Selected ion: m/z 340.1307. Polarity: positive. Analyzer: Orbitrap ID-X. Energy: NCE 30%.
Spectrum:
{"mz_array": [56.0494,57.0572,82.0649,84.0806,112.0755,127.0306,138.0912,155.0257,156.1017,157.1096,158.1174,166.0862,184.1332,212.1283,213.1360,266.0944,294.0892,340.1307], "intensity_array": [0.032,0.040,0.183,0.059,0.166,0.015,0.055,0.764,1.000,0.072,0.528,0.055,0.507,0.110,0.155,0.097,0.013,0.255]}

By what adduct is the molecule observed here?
[M+H]+
What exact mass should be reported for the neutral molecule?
339.1237
What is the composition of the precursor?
C17H23ClNO4+
Identify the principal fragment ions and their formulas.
184.1332 C10H18NO2+; 158.1174 C8H16NO2+; 156.1017 C8H14NO2+; 155.0257 C8H8ClO+; 82.0649 C5H8N+
Interpret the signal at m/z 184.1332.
C10H18NO2+
Anyone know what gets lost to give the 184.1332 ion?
C7H5ClO2
What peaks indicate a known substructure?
84.0806 = tetrahydropyridinium (piperidine type)
So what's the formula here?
C17H22ClNO4
Unsaturation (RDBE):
7
Annotated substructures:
ester; amide; benzene ring; piperidine; aryl chloride
In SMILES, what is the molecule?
CCOC(=O)C1CCN(C(=O)C(C)Oc2cccc(Cl)c2)CC1
